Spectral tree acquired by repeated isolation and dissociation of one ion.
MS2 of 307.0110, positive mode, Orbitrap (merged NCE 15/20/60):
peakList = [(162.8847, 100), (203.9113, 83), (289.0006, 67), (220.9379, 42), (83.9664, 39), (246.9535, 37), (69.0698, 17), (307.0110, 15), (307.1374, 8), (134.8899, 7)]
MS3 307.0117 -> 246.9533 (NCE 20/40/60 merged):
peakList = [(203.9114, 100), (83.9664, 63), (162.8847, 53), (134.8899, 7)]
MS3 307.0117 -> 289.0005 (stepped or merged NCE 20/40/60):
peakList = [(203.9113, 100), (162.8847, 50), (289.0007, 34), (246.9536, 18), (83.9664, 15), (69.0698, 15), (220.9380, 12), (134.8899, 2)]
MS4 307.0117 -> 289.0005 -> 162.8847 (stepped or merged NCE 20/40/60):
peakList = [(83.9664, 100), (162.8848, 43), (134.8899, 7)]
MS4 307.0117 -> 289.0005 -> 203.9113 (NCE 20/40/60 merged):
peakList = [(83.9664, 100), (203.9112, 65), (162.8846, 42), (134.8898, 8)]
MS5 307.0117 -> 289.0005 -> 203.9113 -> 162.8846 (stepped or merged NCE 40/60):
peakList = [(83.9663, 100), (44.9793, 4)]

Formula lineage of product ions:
C10H16BrN2O2S+ -(C3H8O)-> C7H8BrN2OS+
C10H16BrN2O2S+ -(H2O)-> C10H14BrN2OS+ -(C5H11N)-> C5H3BrNOS+ -(C2H3N)-> C3BrOS+
{"adduct": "[M+H]+", "formula": "C10H15BrN2O2S", "smiles": "Cc1nsc(Br)c1C(=O)NC(C)CC(C)O"}
